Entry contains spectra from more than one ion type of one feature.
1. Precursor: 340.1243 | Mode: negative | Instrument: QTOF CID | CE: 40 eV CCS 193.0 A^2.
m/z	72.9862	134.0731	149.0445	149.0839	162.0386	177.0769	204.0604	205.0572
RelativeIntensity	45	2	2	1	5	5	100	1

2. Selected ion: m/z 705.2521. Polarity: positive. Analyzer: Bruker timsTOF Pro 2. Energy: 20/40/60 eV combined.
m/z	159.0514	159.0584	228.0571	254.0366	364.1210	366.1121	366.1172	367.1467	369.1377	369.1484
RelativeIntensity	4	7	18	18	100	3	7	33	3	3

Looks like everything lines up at 341.1316 from 340.1243 as [M-H]-; 341.1314 from 705.2521 as [2M+Na]+ neutral.
FORMULA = C17H19N5OS
FRAGMENTS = from the [M-H]- precursor, 204.0604 C10H10N3S-
SMILES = Cc1ccc(Cc2nnc(NC(=O)NC3CCCC3C#N)s2)cc1
